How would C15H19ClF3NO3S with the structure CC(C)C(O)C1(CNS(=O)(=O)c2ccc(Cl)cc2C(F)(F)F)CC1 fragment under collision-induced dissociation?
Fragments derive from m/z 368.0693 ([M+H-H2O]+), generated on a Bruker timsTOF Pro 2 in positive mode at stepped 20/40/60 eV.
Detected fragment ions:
DOMINANT [>30%]: 109.102 [C8H13+] 178.987 [C7H3ClF3+]
INTERMEDIATE [5-30%]: 271.975 [C8H6ClF3NO2S+] 242.949 [C7H3ClF3O2S+] 67.054 [C5H7+] 81.070 [C6H9+] 125.120 [C8H15N+] 175.984 312.006 [C11H10ClF3NO2S+] 79.054 [C6H7+] 96.081 [C6H10N+] 251.969 [C8H5ClF2NO2S+]
MINOR [<5%]: 368.069 [C15H18ClF3NO2S+] 144.019 [C7H3F3+]
CCS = 168.6
